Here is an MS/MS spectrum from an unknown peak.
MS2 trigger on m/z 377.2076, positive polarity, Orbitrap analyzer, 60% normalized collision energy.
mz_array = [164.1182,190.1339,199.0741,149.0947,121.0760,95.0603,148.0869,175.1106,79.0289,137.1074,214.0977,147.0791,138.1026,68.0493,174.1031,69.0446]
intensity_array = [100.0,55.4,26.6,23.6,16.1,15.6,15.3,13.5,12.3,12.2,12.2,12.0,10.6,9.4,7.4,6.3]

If [M+H]+ is correct, the neutral compound is 377.2076 - 1.0073 = 376.2003 Da.
5 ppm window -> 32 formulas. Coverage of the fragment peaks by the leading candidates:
C21H24N6O -2.2 ppm, 98%
C13H26ClFN10 -3.0 ppm, 98%
C14H29N6O4P +4.1 ppm, 97%
Coverage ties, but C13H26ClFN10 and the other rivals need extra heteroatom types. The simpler C21H24N6O is right (-2.2 ppm; RDBE 13).
The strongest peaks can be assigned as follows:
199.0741 C11H9N3O+, loss of C10H16N3
190.1339 C11H16N3+, loss of C10H9N3O
164.1182 C9H14N3+, loss of C12H11N3O
149.0947 C8H11N3+, loss of C13H14N3O
121.0760 C7H9N2+, loss of C14H16N4O
These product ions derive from c1ccccc1-c1n[nH]c(=O)cc1N1CCN(c2ccnc(C(C)C)n2)CC1, molecular formula C21H24N6O.
Positional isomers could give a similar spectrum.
